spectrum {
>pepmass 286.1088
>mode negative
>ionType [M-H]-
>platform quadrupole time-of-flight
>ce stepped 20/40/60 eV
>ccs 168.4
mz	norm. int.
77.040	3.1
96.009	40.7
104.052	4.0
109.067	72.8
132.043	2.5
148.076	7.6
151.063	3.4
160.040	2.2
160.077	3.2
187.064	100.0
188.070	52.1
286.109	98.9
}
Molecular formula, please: C16H17NO4
Candidate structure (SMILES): Cc1ccc(CCC(=O)NCc2cccc(C(=O)O)c2)o1
Compound: 3-{[3-(5-methylfuran-2-yl)propanamido]methyl}benzoic acid
